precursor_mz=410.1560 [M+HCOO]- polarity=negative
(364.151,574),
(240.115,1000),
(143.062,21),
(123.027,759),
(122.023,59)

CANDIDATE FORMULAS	C21H23N3OS (+4.4 ppm), C13H24F5N3OS (+4.9 ppm), C11H21F2N9OS (+5.5 ppm), C9H23F3N7O3P (+7.1 ppm), C22H24NO2P (+9.1 ppm); 73 CHNOPSFCl formulas within 10 ppm
FORMULA	C21H23N3OS
SMILES	Cc1nn(-c2ccccc2)c(C)c1NC(=O)CCSCc1ccccc1
INSTRUMENT	Bruker timsTOF Pro 2
COLLISION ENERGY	20/40/60 eV combined
CCS	208.1
